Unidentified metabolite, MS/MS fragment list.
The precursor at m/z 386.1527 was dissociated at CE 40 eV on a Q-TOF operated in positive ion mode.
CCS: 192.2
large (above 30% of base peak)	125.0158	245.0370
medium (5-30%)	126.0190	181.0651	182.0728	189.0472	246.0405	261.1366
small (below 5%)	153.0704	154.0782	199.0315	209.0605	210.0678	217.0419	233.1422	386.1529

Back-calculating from [M+H]+, 386.1527 - 1.0073 yields a neutral mass of 385.1454 Da.
Elemental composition C22H24ClNO3 (+2.5 ppm, RDBE 11), picked from 107 formulas within 10 ppm.
So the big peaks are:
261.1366 C15H19NO3+, loss of C7H6Cl
245.0370 C14H10ClO2+, loss of C8H15NO
189.0472 C12H10Cl+, loss of C10H15NO3
181.0651 C13H9O+, loss of C9H16ClNO2
125.0158 C7H6Cl+, loss of C15H19NO3; chlorobenzyl
ID: c1(OCc2ccc(Cl)cc2)cccc(C(=O)N2CCCC3COCCC32)c1  FORMULA: C22H24ClNO3
Exact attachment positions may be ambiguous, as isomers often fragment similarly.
